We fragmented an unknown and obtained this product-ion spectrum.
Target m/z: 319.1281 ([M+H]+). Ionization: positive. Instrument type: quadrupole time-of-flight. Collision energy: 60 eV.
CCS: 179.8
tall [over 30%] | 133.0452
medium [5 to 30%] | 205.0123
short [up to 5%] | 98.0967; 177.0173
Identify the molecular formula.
C17H19FN2OS
What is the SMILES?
CN1CCC(NC(=O)c2ccc(-c3ccc(F)cc3)s2)CC1
